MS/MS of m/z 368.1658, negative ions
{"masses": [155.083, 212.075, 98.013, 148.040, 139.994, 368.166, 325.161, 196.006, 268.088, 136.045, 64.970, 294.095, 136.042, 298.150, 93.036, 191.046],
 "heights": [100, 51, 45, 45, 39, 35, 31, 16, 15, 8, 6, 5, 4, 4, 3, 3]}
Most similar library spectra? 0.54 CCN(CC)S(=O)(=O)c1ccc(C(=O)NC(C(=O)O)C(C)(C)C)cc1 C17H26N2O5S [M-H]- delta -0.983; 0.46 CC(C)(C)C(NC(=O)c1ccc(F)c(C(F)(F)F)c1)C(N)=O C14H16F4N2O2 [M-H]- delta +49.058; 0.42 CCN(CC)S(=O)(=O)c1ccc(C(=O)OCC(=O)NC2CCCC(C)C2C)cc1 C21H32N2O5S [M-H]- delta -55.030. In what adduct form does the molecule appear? [M-H]-. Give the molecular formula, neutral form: C17H27N3O4S. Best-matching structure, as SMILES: CCN(CC)S(=O)(=O)c1ccc(C(=O)N(CC(N)=O)C(C)(C)C)cc1. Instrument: Bruker timsTOF Pro 2. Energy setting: 20/40/60 eV combined. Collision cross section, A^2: 187.6.
